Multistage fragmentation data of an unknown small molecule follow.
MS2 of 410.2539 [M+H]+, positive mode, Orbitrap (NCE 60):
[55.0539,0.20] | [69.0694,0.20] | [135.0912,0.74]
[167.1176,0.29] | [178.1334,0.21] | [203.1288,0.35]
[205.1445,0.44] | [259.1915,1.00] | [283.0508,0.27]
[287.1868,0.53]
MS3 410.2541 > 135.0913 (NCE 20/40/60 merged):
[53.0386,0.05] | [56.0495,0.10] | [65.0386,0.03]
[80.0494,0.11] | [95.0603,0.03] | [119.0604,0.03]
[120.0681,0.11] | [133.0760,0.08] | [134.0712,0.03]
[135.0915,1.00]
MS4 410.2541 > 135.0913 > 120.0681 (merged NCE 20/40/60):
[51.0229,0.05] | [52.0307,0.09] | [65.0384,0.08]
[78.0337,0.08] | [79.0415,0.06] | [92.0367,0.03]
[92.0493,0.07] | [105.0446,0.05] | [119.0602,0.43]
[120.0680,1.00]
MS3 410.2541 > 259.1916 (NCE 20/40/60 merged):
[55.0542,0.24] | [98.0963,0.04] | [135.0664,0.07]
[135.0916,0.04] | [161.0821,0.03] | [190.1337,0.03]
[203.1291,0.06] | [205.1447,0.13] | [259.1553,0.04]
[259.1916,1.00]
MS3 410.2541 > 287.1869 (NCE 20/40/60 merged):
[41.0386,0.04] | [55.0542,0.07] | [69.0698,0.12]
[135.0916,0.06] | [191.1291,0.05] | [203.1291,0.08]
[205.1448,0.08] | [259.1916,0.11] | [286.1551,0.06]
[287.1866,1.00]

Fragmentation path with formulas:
C23H32N5O2+ -(C8H9NO2)-> C15H23N4+
C23H32N5O2+ -(C7H9NO)-> C16H23N4O+
What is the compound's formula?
C23H31N5O2
Output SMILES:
C(=O)(Nc1ccccc1OC)C1CCN(c2cnc(N3CCCCCC3)nc2)CC1
Name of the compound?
1-[2-(AZEPAN-1-YL)PYRIMIDIN-5-YL]-N-(2-METHOXYPHENYL)PIPERIDINE-4-CARBOXAMIDE
